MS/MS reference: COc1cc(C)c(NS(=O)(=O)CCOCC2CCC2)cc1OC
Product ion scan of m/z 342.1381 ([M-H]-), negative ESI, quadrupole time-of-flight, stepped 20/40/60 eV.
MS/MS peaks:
83.051 = 7 [C5H7O-], 85.066 = 6 [C5H9O-], 107.038 = 13, 108.046 = 4, 118.030 = 2, 135.033 = 13, 136.041 = 16, 150.057 = 15 [C8H8NO2-], 177.060 = 12 [C7H13O3S-], 198.024 = 3 [C8H8NO3S-], 226.018 = 6 [C9H8NO4S-], 256.064 = 3 [C11H14NO4S-], 284.059 = 2 [C12H14NO5S-], 284.094 = 3, 312.092 = 93 [C14H18NO5S-], 327.115 = 74 [C15H21NO5S-], 342.139 = 100 [C16H24NO5S-]
Collision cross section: 185.5
